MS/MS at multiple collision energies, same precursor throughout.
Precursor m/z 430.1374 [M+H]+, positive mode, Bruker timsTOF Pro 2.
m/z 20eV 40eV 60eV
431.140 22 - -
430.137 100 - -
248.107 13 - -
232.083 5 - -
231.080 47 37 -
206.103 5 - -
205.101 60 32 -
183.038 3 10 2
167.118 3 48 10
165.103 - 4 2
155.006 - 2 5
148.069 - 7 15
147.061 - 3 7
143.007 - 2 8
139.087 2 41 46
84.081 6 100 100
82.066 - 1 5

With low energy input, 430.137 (C19H26ClFN3O3S+) is the prominent product ion; with high energy input, 84.081 (C5H10N+) is.
Write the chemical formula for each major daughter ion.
167.118 C9H15N2O+; 148.069 C10H9F+; 84.081 C5H10N+
Identify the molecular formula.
C19H25ClFN3O3S
Inferred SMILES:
O=C(NCC1(c2ccc(F)cc2Cl)CC1)N1CCCC(N2CCCS2(=O)=O)C1
